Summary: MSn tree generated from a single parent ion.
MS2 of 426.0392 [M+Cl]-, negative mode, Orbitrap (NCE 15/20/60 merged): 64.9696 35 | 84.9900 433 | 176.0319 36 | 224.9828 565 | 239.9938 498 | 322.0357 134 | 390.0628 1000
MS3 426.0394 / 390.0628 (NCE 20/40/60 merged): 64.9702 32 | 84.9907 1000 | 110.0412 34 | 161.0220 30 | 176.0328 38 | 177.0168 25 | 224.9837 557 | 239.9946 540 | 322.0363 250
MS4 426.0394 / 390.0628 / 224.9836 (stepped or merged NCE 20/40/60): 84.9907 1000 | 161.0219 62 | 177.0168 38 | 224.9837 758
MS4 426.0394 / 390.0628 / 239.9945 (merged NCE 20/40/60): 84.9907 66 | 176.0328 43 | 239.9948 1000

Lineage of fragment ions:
C16H16ClF3NO5S-, minus ClH gives C16H15F3NO5S-, minus C9H11NO2 gives C7H4F3O3S-
C16H16ClF3NO5S-, minus ClH gives C16H15F3NO5S-, minus C9H10O2 gives C7H5F3NO3S-
Question: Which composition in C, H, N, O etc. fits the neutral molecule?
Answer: C16H16F3NO5S
Question: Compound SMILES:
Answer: N(CC(O)(c1ccco1)C1CC1)S(=O)(=O)c1ccc(OC(F)(F)F)cc1
